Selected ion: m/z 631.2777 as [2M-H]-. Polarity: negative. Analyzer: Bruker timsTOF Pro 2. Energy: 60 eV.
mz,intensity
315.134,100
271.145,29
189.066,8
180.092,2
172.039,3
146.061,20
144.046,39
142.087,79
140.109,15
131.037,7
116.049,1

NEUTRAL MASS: 316.1423
FORMULA: C17H20N2O4
FRAGMENTS: 315.134 C17H19N2O4-, 144.046 C9H6NO-, 142.087 C7H12NO2-
SMILES: O=C(O)CC1CCN(C(=O)CN2Cc3ccccc3C2=O)CC1
NAME: 2-{1-[2-(1-oxo-2,3-dihydro-1H-isoindol-2-yl)acetyl]piperidin-4-yl}acetic acid
